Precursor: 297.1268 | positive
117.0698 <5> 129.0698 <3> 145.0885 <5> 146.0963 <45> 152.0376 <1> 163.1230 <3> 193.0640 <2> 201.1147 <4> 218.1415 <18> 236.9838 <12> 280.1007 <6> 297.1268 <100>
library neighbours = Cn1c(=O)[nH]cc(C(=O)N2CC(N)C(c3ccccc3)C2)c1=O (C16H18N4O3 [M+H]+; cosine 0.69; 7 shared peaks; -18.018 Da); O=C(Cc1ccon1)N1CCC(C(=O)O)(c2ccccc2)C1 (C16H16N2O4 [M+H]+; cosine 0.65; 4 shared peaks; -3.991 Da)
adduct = [M+H]+
neutral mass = 296.1195
formula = C14H20N2O3S
smiles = CC(C(=O)N1CC(N)C(c2ccccc2)C1)S(C)(=O)=O
instrument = Orbitrap ID-X
collision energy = NCE 20
